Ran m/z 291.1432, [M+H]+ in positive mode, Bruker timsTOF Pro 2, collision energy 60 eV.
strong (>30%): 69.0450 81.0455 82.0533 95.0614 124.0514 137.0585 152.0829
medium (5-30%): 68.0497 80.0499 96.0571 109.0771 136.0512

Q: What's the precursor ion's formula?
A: C12H18F3N4O+
Q: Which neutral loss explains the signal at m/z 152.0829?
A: C5H8F3N
Q: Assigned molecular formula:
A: C12H17F3N4O
Q: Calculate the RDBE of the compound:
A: 5
Q: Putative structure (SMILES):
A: CCc1nn(C)cc1NC(=O)NCC1CC1C(F)(F)F
